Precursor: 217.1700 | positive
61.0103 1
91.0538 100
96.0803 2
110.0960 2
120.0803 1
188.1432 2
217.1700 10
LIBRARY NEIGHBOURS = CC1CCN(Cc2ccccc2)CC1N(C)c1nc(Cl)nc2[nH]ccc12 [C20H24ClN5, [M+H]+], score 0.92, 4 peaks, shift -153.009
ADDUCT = [M+H]+
FORMULA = C14H20N2
FRAGMENTS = 91.0538 C7H7+
GROUPS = secondary amine; tertiary amine; benzene ring; piperidine
SMILES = c1ccc(CN2CCC3(CC2)CNC3)cc1
INSTRUMENT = Orbitrap ID-X
COLLISION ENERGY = 45% (normalized)
